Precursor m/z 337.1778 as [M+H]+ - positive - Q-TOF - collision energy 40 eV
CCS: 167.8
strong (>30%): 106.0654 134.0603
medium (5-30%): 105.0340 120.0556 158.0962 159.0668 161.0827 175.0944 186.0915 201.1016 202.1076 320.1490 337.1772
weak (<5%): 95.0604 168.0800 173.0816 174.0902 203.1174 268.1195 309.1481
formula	C18H20N6O
fragments	186.0915 C12H12NO+, 161.0827 C8H9N4+, 134.0603 C8H8NO+, 120.0556 C6H6N3+, 106.0654 C7H8N+
diagnostic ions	105.0340 = benzoyl
smiles	NC(=O)c1ccc(CN2CCC(Nc3ccc4nccn4n3)C2)cc1
name	4-{[3-({imidazo[1,2-b]pyridazin-6-yl}amino)pyrrolidin-1-yl]methyl}benzamide
